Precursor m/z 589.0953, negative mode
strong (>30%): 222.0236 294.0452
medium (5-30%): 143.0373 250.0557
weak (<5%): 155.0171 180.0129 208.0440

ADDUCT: [2M-H]-
FORMULA: C13H13NO5S
FRAGMENTS: 294.0452 C13H12NO5S-, 222.0236 C10H8NO3S-, 180.0129 C8H6NO2S-
GROUPS: carboxylic acid; sulfone; benzene ring
SMILES: CS(=O)(=O)c1ccc(-c2cnc(CCC(=O)O)o2)cc1
INSTRUMENT: Bruker timsTOF Pro 2
COLLISION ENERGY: 20/40/60 eV combined
CCS: 216.4
